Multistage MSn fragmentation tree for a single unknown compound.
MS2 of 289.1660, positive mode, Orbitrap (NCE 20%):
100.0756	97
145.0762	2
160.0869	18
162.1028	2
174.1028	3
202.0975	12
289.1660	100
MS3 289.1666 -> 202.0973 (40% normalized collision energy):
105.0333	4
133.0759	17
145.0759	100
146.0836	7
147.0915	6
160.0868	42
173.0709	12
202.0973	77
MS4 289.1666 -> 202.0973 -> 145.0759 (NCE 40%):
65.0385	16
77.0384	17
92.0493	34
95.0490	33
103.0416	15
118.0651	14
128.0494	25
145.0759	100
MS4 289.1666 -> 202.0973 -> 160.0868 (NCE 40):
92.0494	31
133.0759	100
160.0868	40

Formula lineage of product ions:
C15H21N4O2+ -(C4H9NO)-> C11H12N3O+ -(C2H3NO)-> C9H9N2+
C15H21N4O2+ -(C4H9NO)-> C11H12N3O+ -(C2H2O)-> C9H10N3+
{"adduct": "[M+H]+", "formula": "C15H20N4O2", "smiles": "Cn1c(CNC(=O)CN2CCOCC2)nc2ccccc21"}
